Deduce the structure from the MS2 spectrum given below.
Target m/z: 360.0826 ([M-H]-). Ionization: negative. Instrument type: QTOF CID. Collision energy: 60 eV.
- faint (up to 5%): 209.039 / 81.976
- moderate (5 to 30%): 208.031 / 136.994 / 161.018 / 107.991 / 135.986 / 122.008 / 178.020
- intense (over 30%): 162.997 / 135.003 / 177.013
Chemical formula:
C17H16FN3O3S
Detected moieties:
amide; methoxy; benzene ring; thiophene; pyrimidine; aryl fluoride
Connectivity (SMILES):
COCc1nc(OC)c2c(C)c(C(=O)Nc3ccc(F)cc3)sc2n1
